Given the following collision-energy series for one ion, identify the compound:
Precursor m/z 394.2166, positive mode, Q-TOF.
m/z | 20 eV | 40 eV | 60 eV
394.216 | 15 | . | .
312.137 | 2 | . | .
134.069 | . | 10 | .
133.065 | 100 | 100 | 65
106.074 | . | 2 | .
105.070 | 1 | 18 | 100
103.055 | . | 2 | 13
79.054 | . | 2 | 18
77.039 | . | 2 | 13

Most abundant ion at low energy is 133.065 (C9H9O+); at high energy it is 105.070 (C8H9+).
ADDUCT	[M+H]+
FORMULA	C20H31N3O3S
NAME	N-cyclohexyl-4-(2,4-dimethylbenzoyl)-N-methylpiperazine-1-sulfonamide
SMILES	Cc1ccc(C(=O)N2CCN(S(=O)(=O)N(C)C3CCCCC3)CC2)c(C)c1
